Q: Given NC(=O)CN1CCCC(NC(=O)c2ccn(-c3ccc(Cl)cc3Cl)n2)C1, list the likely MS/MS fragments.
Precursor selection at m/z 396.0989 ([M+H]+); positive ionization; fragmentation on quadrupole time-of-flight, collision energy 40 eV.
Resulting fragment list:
(96.0810,100)
(141.1031,42)
(351.0789,31)
(238.9782,27)
(322.0515,15)
(87.0553,5)
(113.1076,3)
(84.0812,3)
(112.0755,2)
